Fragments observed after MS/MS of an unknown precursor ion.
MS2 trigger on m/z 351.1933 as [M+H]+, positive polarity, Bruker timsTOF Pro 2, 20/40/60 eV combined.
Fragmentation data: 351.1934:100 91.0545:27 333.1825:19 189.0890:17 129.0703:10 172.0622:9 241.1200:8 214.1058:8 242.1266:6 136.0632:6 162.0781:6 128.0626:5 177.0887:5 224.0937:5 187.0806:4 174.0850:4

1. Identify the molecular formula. C19H22N6O
2. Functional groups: alcohol, aniline nitrogen, benzene ring, piperidine, pyrazole, pyrimidine
3. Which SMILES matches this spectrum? Nc1c(N2CCCC(CO)(c3ccccc3)C2)ncnc1-n1cccn1
